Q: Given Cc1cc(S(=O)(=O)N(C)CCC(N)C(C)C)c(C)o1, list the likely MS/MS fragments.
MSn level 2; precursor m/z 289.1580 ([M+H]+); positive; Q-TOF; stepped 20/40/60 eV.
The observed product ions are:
83.0859,"1.00"  159.0120,"0.95"  202.0540,"0.83"  289.1581,"0.76"  111.0449,"0.53"  98.0975,"0.30"  190.0538,"0.19"  112.1133,"0.15"
